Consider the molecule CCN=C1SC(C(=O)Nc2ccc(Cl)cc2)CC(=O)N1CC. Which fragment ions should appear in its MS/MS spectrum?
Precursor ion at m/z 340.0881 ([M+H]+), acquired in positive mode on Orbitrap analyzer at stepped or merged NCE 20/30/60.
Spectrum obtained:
Large (>30%) | 133.0792 [C5H13N2S+] / 157.0430 [C6H9N2OS+] / 185.0743 [C8H13N2OS+] / 340.0880 [C15H19ClN3O2S+]
Medium (5-30%) | 46.0651 [C2H8N+] / 71.0603 [C3H7N2+] / 98.0236 [C4H4NO2+] / 126.0548 [C6H8NO2+] / 180.0212 [C9H7ClNO+] / 185.0380 [C7H9N2O2S+] / 208.0161 [C10H7ClNO2+] / 213.0692 [C9H13N2O2S+]
